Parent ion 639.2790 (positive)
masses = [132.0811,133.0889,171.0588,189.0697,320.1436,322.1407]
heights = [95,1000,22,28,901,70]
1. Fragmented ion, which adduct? [2M+H]+
2. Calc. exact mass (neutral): 319.1354
3. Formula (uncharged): C16H21N3O2S
4. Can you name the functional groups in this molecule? aniline nitrogen, sulfonamide, benzene ring, imidazole
5. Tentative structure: Cc1cccc2c1N(S(=O)(=O)c1cn(CC(C)C)cn1)CC2
6. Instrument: Bruker timsTOF Pro 2
7. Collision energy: stepped 20/40/60 eV
8. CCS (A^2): 246.2
